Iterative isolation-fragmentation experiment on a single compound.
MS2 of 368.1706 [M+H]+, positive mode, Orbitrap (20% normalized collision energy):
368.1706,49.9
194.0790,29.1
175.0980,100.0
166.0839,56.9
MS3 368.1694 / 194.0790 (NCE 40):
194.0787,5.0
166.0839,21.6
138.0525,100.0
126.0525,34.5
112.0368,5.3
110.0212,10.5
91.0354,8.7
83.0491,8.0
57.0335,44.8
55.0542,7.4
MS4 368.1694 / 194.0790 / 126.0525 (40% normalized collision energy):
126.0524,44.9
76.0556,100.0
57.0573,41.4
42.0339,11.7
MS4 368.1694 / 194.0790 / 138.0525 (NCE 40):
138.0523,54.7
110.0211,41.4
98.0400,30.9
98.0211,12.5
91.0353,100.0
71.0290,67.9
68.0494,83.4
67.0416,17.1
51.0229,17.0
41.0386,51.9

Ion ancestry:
C17H21F3N5O+, minus C9H10N4 gives C8H11F3NO+, minus C4H4O gives C4H7F3N+
C17H21F3N5O+, minus C9H10N4 gives C8H11F3NO+, minus C3H4O gives C5H7F3N+
Question: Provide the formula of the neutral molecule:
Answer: C17H20F3N5O
Question: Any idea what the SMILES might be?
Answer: Cn1cnc(-c2cccc(NC(=O)C3CCCN(CC(F)(F)F)C3)c2)n1
